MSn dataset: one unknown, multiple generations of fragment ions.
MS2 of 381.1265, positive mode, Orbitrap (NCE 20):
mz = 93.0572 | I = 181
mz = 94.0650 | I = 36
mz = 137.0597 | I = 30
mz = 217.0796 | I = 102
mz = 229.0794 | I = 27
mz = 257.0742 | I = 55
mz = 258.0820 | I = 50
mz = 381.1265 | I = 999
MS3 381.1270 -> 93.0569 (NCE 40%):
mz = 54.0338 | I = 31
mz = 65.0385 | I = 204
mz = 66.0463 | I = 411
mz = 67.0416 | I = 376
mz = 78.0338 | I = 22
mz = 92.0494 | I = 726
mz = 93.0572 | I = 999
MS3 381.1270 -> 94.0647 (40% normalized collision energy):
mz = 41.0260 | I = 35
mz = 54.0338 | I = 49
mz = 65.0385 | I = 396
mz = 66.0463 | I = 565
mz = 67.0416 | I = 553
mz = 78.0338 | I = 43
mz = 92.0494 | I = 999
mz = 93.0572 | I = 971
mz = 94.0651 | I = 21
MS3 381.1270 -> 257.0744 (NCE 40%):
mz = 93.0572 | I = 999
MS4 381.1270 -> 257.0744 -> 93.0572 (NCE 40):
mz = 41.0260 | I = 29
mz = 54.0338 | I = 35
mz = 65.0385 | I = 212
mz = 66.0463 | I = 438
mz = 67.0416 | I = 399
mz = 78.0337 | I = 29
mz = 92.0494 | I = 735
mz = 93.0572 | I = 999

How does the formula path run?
C21H21N2O3S+ -(C15H14NO3S)-> C6H7N+
C21H21N2O3S+ -(C15H13NO3S)-> C6H8N+
C21H21N2O3S+ -(C7H8O2)-> C14H13N2OS+ -(C8H6NOS)-> C6H7N+
1. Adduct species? [M+H]+
2. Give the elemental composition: C21H20N2O3S
3. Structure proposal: COc1ccc(OCC(=O)Nc2ccc(SCc3cccnc3)cc2)cc1
